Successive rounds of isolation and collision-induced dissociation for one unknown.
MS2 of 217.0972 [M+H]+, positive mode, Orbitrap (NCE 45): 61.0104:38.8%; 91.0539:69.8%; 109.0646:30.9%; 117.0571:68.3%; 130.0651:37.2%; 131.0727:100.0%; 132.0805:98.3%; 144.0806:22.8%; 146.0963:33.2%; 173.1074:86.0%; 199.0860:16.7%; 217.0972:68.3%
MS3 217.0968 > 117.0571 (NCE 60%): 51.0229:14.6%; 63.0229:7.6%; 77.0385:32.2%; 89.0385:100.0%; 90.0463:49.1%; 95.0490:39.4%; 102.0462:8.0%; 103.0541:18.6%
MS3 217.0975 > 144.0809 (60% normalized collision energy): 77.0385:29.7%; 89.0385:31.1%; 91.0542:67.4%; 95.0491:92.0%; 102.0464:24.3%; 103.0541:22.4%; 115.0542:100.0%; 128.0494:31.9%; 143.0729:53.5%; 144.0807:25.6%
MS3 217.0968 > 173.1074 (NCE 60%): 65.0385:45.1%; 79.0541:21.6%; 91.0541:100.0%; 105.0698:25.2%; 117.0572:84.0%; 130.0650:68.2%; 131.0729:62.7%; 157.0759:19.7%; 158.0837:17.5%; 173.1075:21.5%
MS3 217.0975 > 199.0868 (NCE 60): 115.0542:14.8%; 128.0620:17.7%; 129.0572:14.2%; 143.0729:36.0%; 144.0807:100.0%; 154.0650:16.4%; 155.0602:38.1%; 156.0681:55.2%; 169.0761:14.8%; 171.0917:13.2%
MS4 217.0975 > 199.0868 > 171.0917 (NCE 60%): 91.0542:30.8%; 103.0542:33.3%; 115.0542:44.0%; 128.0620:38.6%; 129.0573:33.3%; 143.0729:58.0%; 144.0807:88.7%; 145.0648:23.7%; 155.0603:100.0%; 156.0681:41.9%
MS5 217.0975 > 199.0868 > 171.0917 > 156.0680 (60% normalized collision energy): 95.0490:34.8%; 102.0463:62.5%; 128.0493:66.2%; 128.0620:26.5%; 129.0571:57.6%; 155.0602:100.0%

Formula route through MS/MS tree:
C12H13N2O2+ -(C2H3NO2)-> C10H10N+
C12H13N2O2+ -(CO2)-> C11H13N2+
C12H13N2O2+ -(H2O)-> C12H11N2O+ -(CO)-> C11H11N2+ -(CH3)-> C10H8N2+
1. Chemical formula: C12H12N2O2
2. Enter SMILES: Cn1nc(C2CC2C(=O)O)c2ccccc21
